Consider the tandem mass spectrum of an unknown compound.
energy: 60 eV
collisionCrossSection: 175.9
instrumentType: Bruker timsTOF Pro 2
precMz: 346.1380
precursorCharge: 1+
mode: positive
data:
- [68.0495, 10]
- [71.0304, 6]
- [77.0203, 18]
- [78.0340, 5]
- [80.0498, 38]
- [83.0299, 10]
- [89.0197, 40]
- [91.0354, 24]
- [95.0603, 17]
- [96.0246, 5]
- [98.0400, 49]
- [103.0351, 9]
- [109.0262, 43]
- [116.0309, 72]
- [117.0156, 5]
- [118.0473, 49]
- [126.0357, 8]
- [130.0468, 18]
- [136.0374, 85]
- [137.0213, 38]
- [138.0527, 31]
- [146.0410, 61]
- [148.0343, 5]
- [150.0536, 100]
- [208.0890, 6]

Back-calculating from [M+H]+, 346.1380 - 1.0073 yields a neutral mass of 345.1307 Da.
Formula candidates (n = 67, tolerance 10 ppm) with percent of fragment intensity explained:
C8H18F3N9OS 0.0 ppm, 100%
C15H18F3N3O3 +2.0 ppm, 100%
C11H17F2N9S +3.3 ppm, 100%
C15H21F2N3O2S -4.4 ppm, 100%
C9H19F3N7O2P +5.0 ppm, 100%
Peak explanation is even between C15H18F3N3O3 and C11H17F2N9S. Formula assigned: C15H18F3N3O3 (+2.0 ppm, RDBE 7).
Sub-formulas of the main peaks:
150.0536 C6H7F3N+, loss of C9H12N2O3
146.0410 C6H6F2NO+, loss of C9H13FN2O2
136.0374 C5H5F3N+, loss of C10H14N2O3
118.0473 C5H6F2N+, loss of C10H13FN2O3
116.0309 C5H4F2N+, loss of C10H15FN2O3
Spectrum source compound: C=CCOCC(=O)N1CCC(c2nc(C3CC3)no2)(C(F)(F)F)C1, C15H18F3N3O3.
Note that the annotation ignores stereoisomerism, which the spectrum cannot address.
